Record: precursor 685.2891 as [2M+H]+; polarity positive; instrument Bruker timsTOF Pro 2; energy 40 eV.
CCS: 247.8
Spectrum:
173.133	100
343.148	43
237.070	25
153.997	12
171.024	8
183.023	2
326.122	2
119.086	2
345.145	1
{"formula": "C19H22N2O2S", "smiles": "Cc1cccc(C2CCCCN2C(=O)c2cc(C(N)=O)cs2)c1C"}
